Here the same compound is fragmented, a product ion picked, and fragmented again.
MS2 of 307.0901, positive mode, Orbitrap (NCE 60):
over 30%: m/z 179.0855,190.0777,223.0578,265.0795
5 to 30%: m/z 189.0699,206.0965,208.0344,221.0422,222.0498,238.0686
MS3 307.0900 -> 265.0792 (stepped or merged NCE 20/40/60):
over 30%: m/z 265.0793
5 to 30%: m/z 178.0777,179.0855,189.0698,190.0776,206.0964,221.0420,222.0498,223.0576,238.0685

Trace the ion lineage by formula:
C18H15N2OS+ -(C2H2O)-> C16H13N2S+
- What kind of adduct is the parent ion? [M+H]+
- Formula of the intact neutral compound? C18H14N2OS
- 2D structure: N(C(C)=O)c1nc(-c2ccc3c(c2)Cc2ccccc2-3)cs1
